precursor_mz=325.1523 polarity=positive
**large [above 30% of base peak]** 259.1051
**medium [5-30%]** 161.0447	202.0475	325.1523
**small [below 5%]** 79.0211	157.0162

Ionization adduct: [M+Na]+
Which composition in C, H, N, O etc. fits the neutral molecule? C17H22N2O3
Molecular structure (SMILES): COc1cn(CC(=O)NCC2CC3C=CC2C3)c(C)cc1=O
MS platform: Orbitrap ID-X
Which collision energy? 30% (normalized)
